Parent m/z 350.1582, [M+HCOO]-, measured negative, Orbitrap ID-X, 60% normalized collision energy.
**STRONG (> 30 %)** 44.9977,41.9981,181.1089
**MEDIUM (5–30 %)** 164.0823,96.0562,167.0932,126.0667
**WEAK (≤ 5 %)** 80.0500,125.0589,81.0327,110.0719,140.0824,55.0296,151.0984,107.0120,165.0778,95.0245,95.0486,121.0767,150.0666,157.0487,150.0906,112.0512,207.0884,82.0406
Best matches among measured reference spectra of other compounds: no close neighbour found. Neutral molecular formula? C13H19N7O2. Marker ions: 41.9981 = cyanate. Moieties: methoxy, urea, pyrazole. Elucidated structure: COCc1nc2n(n1)CC(NC(=O)Nc1cnn(C)c1)CC2.
